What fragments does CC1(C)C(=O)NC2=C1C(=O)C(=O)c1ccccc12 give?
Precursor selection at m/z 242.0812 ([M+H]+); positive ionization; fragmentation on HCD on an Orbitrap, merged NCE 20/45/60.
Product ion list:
242.082 100
186.092 87
214.087 33
168.081 31
167.073 17
158.060 16
196.076 15
141.070 14
169.065 10
143.073 7
115.054 5
130.029 5
128.062 5
199.063 4
171.068 3
131.086 2
